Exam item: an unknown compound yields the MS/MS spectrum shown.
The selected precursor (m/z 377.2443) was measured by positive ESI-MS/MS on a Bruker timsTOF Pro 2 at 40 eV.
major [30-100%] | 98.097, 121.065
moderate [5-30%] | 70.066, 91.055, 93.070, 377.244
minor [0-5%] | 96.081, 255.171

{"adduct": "[M+H]+", "neutral_mass": "376.2362", "precursor_ion": "C21H33N2O4+", "fragments": "121.065 C8H9O+, 98.097 C6H12N+, 96.081 C6H10N+, 93.070 C7H9+, 91.055 C7H7+, 70.066 C4H8N+", "diagnostic_ions": "91.055 = benzyl/tropylium", "formula": "C21H32N2O4", "rdbe": "7", "groups": "amide, methoxy, tertiary amine, benzene ring, piperidine", "smiles": "COc1ccccc1COC1CCN(C(=O)COC2CCN(C)CC2)CC1", "name": "1-{4-[(2-methoxyphenyl)methoxy]piperidin-1-yl}-2-[(1-methylpiperidin-4-yl)oxy]ethan-1-one"}
